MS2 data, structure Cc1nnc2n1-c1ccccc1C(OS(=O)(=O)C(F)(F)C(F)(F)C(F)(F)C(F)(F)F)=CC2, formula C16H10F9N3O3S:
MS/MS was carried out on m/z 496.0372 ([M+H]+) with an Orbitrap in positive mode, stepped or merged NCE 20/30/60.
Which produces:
major [over 30%]: 184.087; 213.090
moderate [5 to 30%]: 185.095; 496.036
